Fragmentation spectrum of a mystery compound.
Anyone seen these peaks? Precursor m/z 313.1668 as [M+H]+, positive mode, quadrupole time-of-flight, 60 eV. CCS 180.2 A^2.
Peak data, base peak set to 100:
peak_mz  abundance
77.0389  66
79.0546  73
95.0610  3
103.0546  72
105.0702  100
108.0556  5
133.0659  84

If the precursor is [M+H]+, then M = 313.1668 - 1.0073 = 312.1595 Da.
formula_candidates=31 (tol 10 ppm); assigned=C17H20N4O2; error=+2.9 ppm; rdbe=10
Consistent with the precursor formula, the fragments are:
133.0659 C9H9O+, loss of C8H12N4O
105.0702 C8H9+, loss of C9H12N4O2
103.0546 C8H7+, loss of C9H14N4O2
79.0546 C6H7+, loss of C11H14N4O2
77.0389 C6H5+, loss of C11H16N4O2; phenyl
Substructure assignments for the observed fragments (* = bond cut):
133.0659 *C(=O)c1ccc(CC)cc1
105.0702 *c1ccc(CC)cc1
103.0546 *c1ccc(CC)cc1
79.0546 *c1ccc(*)cc1
Final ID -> CCc1ccc(C(=O)NC2CCN(c3cnn(C)c3)C2=O)cc1 | C17H20N4O2
